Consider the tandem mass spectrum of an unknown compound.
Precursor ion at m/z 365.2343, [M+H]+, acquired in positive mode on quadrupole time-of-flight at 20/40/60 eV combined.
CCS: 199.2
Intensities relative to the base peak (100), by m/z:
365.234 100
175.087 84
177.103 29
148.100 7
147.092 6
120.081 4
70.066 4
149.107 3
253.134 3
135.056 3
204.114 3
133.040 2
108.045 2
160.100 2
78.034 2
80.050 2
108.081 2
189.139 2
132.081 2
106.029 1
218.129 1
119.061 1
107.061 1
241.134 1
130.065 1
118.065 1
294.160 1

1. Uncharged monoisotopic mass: 364.2263
2. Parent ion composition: C22H29N4O+
3. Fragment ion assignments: 177.103 C10H13N2O+; 175.087 C10H11N2O+; 148.100 C9H12N2+
4. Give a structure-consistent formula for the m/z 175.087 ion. C10H11N2O+
5. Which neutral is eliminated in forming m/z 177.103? C12H16N2
6. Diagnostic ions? 70.066 = pyrrolinium (proline/pyrrolidine immonium)
7. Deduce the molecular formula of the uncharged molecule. C22H28N4O
8. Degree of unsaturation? 11
9. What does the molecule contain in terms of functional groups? amide, aniline nitrogen, benzene ring, pyridine, piperazine, pyrrolidine
10. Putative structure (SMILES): CCC1CN(c2ccccc2)CCN1C(=O)c1ccc(N2CCCC2)nc1
